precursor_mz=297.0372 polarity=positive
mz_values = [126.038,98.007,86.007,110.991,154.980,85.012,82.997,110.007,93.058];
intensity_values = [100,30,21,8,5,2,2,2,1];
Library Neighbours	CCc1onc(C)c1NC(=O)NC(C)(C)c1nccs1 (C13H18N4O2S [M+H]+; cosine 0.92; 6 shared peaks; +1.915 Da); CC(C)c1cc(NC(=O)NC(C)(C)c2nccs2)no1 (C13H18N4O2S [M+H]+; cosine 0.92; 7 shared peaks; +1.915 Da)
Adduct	[M+H]+
Neutral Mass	296.0289
Candidate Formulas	C12H12N2O3S2 (+3.3 ppm), C7H4F4N6O3 (+6.2 ppm), C6H12ClF3N4O2S (-7.6 ppm), C12H15ClF2S2 (+9.3 ppm), C9H8N6O4S (-9.6 ppm); 75 CHNOPSFCl formulas within 10 ppm
Formula	C12H12N2O3S2
Smiles	C(C)(C)(NC(=O)c1ccc(C(=O)O)s1)c1nccs1
Instrument	Bruker timsTOF Pro 2
Collision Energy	60 eV
Ccs	166.7
